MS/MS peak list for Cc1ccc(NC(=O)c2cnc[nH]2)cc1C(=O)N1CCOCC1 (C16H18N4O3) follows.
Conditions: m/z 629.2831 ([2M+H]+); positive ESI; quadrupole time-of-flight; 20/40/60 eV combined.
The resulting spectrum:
95.025 9 C4H3N2O+
134.061 9 C8H8NO+
200.082 4 C11H10N3O+
221.129 36 C12H17N2O2+
228.077 90 C12H10N3O2+
315.145 100 C16H19N4O3+
CCS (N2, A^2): 253.7
